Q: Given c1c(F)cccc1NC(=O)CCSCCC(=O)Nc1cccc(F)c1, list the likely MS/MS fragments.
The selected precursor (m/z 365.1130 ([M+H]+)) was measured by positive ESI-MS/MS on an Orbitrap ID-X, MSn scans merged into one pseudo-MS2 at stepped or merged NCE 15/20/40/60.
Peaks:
mass=44.9793;height=10 CHS+
mass=55.0177;height=100 C3H3O+
mass=58.9949;height=5 C2H3S+
mass=61.0106;height=4 C2H5S+
mass=73.0105;height=3 C3H5S+
mass=87.0262;height=15 C4H7S+
mass=112.0556;height=5 C6H7FN+
mass=115.0212;height=23 C5H7OS+
mass=143.0161;height=82 C6H7O2S+
mass=166.0663;height=8 C9H9FNO+
mass=200.0540;height=3 C9H11FNOS+
mass=254.0643;height=60 C12H13FNO2S+
mass=365.1124;height=6 C18H19F2N2O2S+
